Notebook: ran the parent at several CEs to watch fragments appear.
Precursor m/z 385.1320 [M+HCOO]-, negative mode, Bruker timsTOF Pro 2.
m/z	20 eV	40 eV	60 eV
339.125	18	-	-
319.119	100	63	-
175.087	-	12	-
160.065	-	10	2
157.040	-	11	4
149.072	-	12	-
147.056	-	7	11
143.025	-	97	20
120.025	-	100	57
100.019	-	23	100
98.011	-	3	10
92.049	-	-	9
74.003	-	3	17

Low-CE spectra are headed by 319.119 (C18H15N4O2-); high-CE spectra are headed by 100.019 (C7H2N-).
1. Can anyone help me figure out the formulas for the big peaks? 339.125 C18H16FN4O2-; 319.119 C18H15N4O2-; 175.087 C10H11N2O-; 157.040 C9H5N2O-; 149.072 C8H9N2O-; 147.056 C8H7N2O-; 120.025 C7H3FN-; 100.019 C7H2N-
2. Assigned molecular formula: C18H17FN4O2
3. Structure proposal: CN(CC(N)=O)C(=O)c1cccc(NCc2ccc(F)c(C#N)c2)c1
